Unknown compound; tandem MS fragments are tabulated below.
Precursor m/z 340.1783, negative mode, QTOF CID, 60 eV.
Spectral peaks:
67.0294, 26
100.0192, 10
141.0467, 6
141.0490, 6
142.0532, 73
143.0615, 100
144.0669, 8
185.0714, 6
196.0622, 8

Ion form [M-H]-; neutral M computed as 340.1783 + 1.0073 = 341.1856.
Mass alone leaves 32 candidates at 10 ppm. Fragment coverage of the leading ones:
C18H23N5O2 +1.2 ppm, 97%
C15H24FN5O3 -2.2 ppm, 92%
C16H28N3O3P -3.7 ppm, 95%
C18H23N5O2 accounts for the largest share of fragment intensity and is selected (+1.2 ppm, RDBE 10).
Assigned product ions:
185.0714 C11H9N2O-, loss of C7H13N3O
143.0615 C9H7N2-, loss of C9H15N3O2
142.0532 C9H6N2-, loss of C9H16N3O2
141.0467 C9H5N2-, loss of C9H17N3O2
100.0192 C7H2N-, loss of C11H20N4O2
67.0294 C3H3N2-, loss of C15H19N3O2
Structural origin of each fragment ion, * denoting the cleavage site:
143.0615 *c1ccc(-n2cccn2)cc1
142.0532 *c1ccc(-n2cccn2)cc1
141.0467 *c1ccc(-n2cccn2)cc1
67.0294 *n1cccn1
Final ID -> CNC(=O)CN1CCC(NC(=O)c2ccc(-n3cccn3)cc2)CC1 | C18H23N5O2
